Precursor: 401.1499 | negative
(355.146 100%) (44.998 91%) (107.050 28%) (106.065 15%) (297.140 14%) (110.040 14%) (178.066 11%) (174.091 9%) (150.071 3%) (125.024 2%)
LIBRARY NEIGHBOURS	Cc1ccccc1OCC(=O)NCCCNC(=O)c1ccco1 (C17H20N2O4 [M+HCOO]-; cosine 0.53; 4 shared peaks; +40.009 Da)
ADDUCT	[M+HCOO]-
NEUTRAL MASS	356.1536
FORMULA	C20H21FN2O3
GROUPS	amide, lactam, benzene ring, aryl fluoride
SMILES	Cc1ccc(OCC(=O)NCC2CC(=O)N(c3ccc(F)cc3)C2)cc1
INSTRUMENT	Orbitrap ID-X
COLLISION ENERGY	merged NCE 15/20/60
